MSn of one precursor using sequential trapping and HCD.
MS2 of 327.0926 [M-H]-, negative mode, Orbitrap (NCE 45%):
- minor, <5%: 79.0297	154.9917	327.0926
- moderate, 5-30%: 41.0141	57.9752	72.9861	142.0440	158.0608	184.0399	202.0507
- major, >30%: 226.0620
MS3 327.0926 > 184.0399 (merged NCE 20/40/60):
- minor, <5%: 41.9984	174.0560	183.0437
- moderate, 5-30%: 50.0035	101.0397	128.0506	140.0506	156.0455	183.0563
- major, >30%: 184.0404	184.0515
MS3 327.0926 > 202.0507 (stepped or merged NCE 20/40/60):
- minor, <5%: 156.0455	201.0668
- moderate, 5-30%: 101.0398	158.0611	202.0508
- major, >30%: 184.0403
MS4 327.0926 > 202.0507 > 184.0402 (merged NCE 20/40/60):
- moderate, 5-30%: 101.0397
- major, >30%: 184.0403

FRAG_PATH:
C16H15N4O2S- -(C5H9N3S)-> C11H6NO2-
{"formula": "C16H16N4O2S", "smiles": "Cc1onc(-c2ccccc2)c1C(=O)Nc1nnc(C(C)C)s1", "name": "5-methyl-3-phenyl-N-[5-(propan-2-yl)-1,3,4-thiadiazol-2-yl]-1,2-oxazole-4-carboxamide"}
